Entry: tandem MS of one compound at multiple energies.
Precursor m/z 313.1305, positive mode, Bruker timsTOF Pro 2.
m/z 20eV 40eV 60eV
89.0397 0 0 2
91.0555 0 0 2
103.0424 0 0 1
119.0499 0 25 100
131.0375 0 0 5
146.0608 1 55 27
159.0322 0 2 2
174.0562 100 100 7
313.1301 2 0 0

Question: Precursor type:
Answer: [M+H]+
Question: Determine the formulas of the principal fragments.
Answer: 174.0562 C10H8NO2+, 146.0608 C9H8NO+
Question: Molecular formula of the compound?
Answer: C16H16N4O3
Question: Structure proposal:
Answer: COc1ccc2[nH]c(C(=O)NCc3nnc(C4CC4)o3)cc2c1
